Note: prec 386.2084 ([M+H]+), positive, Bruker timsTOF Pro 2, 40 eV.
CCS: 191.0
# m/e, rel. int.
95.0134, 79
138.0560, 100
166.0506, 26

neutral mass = 385.2002
formula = C21H27N3O4
fragments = 166.0506 C8H8NO3+; 138.0560 C7H8NO2+; 95.0134 C5H3O2+
smiles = CC1CCC(Oc2cc(CNC(=O)CN(C)C(=O)c3ccco3)ccn2)CC1
